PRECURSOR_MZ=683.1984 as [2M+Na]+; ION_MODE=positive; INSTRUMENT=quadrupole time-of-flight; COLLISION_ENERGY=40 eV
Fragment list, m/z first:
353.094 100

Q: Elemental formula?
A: C17H18N2O3S
